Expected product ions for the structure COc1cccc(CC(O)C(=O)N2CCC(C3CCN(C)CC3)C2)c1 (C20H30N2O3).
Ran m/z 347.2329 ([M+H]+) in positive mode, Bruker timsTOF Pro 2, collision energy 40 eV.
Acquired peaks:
169.1703 100
347.2331 85
195.1494 52
152.1437 41
151.0760 22
160.1123 19
167.1545 18
161.0599 15
197.1644 15
91.0543 14
138.1278 13
96.0810 11
Ion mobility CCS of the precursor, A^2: 176.6
